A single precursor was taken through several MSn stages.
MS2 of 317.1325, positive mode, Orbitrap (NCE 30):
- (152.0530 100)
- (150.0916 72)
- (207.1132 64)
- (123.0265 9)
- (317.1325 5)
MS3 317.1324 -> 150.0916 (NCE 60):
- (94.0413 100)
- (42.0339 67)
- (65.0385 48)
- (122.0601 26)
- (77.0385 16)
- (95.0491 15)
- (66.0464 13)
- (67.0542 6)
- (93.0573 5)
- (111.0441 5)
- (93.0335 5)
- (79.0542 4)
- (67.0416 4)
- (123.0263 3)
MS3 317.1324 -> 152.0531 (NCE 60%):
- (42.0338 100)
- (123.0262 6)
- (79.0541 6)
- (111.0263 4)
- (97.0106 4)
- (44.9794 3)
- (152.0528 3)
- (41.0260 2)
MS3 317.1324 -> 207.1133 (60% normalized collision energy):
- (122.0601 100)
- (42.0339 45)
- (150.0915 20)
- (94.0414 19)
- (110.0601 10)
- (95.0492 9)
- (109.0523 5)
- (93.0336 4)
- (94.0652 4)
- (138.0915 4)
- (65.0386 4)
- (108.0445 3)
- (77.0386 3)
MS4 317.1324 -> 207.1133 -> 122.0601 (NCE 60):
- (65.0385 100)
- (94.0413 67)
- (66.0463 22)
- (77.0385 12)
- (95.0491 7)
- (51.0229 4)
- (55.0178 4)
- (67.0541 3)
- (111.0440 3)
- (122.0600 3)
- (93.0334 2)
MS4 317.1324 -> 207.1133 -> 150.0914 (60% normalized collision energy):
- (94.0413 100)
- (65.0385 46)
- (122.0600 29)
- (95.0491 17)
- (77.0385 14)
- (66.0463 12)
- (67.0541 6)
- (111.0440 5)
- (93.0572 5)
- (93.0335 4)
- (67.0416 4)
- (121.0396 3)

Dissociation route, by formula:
C17H21N2O2S+ -(C8H9NOS)-> C9H12NO+
C17H21N2O2S+ -(C9H11NO2)-> C8H10NS+
C17H21N2O2S+ -(C6H6S)-> C11H15N2O2+ -(C4H7NO)-> C7H8NO+
C17H21N2O2S+ -(C6H6S)-> C11H15N2O2+ -(C2H3NO)-> C9H12NO+
Question: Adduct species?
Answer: [M+H]+
Question: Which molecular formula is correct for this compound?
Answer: C17H20N2O2S
Question: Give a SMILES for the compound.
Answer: CCOc1ccc(NC(=O)CN2CCc3sccc3C2)cc1
Question: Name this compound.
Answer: N-(4-ethoxyphenyl)-2-{4H,5H,6H,7H-thieno[3,2-c]pyridin-5-yl}acetamide
